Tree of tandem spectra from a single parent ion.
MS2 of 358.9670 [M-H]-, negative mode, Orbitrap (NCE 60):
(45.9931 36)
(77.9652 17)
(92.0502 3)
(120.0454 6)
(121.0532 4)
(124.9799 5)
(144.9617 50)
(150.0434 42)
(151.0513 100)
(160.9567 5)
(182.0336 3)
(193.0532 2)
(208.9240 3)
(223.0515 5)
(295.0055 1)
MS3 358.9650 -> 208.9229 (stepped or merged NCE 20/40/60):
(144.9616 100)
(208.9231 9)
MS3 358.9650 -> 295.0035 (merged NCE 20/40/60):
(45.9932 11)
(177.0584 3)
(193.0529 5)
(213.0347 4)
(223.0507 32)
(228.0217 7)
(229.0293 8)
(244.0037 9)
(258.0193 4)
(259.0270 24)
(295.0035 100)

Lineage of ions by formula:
C13H9Cl2N2O4S- -(C7H6N2O2)-> C6H3Cl2O2S-
Formula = C13H10Cl2N2O4S
Class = Sulfanilides
Smiles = Cc1cc([N+](=O)[O-])ccc1NS(=O)(=O)c1cc(Cl)ccc1Cl
